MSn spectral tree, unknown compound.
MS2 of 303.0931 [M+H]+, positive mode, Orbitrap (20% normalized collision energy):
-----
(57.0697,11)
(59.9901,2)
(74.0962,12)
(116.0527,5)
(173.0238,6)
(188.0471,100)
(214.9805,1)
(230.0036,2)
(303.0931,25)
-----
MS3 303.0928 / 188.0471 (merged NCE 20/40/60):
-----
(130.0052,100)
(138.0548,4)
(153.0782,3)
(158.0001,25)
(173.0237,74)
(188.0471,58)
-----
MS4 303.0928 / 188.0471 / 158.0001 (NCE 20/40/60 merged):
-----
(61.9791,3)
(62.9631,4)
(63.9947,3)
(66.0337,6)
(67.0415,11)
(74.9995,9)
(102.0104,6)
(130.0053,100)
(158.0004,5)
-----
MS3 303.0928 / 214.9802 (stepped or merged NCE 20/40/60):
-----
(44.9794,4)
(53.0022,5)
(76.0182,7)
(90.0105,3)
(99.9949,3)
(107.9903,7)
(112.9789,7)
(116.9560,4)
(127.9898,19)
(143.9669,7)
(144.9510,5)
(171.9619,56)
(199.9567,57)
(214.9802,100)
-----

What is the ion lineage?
C13H20ClN2O2S+, minus C5H9NS gives C8H11ClNO2+, minus C2H6 gives C6H5ClNO2+
C13H20ClN2O2S+, minus C5H14N gives C8H6ClNO2S+
formula: C13H19ClN2O2S
smiles: COc1cc(NC(=S)NCC(C)C)c(OC)cc1Cl
